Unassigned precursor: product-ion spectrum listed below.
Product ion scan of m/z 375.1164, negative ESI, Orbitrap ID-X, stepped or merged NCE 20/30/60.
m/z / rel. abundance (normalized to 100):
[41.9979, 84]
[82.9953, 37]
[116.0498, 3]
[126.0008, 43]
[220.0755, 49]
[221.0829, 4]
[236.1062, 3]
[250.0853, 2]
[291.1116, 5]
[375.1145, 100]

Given [M-H]-, one obtains M = 375.1164 + 1.0073 = 376.1237 Da.
Tolerance 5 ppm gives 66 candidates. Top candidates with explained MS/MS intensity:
C12H18F2N8O2S -1.3 ppm, 100%
C15H17FN8OS +1.8 ppm, 99%
C22H20N2O2S -2.3 ppm, 100%
C13H22FN6O2PS -2.6 ppm, 100%
C14H22ClFN6OS -3.1 ppm, 100%
Tie-break: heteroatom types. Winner C22H20N2O2S (-2.3 ppm, RDBE 14); runner-up C12H18F2N8O2S needs more element kinds.
Top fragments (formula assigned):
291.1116 C18H15N2O2-, loss of C4H4S
221.0829 C15H11NO-, loss of C7H8NOS
220.0755 C15H10NO-, loss of C7H9NOS
126.0008 C5H4NOS-, loss of C17H15NO
82.9953 C4H3S-, loss of C18H16N2O2
41.9979 CNO-, loss of C21H19NOS; cyanate
This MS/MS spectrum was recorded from c1cc(OC)ccc1C(CNC(=O)c1cccs1)c1c[nH]c2ccccc12, which has the formula C22H20N2O2S.
